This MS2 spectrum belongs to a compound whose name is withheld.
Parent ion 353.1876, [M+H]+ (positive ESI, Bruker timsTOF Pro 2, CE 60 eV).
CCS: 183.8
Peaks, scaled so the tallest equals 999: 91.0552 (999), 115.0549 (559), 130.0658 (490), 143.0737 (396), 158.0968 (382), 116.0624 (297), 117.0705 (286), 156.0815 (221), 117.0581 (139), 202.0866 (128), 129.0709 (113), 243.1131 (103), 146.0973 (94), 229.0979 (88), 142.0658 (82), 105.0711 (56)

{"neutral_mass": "352.1787", "precursor_ion": "C21H25N2O3+", "fragments": "158.0968 C11H12N+; 156.0815 C11H10N+; 143.0737 C10H9N+; 130.0658 C9H8N+; 117.0705 C9H9+; 116.0624 C9H8+; 115.0549 C9H7+; 91.0552 C7H7+", "diagnostic_ions": "91.0552 = benzyl/tropylium", "formula": "C21H24N2O3", "rdbe": "11", "groups": "alcohol; tertiary amine; carbamate; benzene ring", "smiles": "O=C1OCCN1c1cccc2c1CCN(CC(O)Cc1ccccc1)C2"}
